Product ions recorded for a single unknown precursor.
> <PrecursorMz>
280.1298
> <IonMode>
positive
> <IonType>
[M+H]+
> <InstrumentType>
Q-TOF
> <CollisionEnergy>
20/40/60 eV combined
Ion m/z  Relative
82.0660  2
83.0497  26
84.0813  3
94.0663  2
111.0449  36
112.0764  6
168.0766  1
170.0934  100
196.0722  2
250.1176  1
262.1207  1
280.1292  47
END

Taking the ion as [M+H]+, the neutral mass is 280.1298 - 1.0073 = 279.1225 Da.
My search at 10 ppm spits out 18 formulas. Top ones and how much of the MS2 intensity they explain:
C13H17N3O4 +2.2 ppm, 100%
C11H19F2N3OS +3.0 ppm, 100%
C11H22NO5P -3.7 ppm, 100%
Equal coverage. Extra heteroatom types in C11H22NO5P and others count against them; C13H17N3O4 stands (+2.2 ppm, RDBE 7).
Annotated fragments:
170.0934 C7H12N3O2+, loss of C6H6O2
112.0764 C6H10NO+, loss of C7H8N2O3
111.0449 C6H7O2+, loss of C7H11N3O2
83.0497 C5H7O+, loss of C8H11N3O3
Candidate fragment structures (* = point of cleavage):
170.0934 *N1CCC(c2n[nH]c(=O)o2)CC1
112.0764 *C(=O)N1CCC(*)CC1
111.0449 *C(=O)C1C2COCC21
83.0497 *C1C2COCC12
Formula C13H17N3O4 - structure O=C(C1C2COCC21)N1CCC(c2n[nH]c(=O)o2)CC1.
